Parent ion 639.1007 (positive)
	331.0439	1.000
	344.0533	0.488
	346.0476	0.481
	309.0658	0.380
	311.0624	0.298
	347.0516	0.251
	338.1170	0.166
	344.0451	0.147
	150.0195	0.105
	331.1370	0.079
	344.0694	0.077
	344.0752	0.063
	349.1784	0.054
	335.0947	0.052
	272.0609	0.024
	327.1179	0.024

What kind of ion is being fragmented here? [2M+Na]+
Determine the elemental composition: C14H13ClN2O4
Give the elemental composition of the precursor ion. C28H26Cl2N4NaO8+
Identify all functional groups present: carboxylic acid; amide; benzene ring; aryl chloride
Please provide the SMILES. Cc1cc(C(=O)N(CC(=O)O)Cc2ccccc2Cl)no1
Instrument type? Bruker timsTOF Pro 2
Which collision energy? 20 eV
CCS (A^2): 285.3
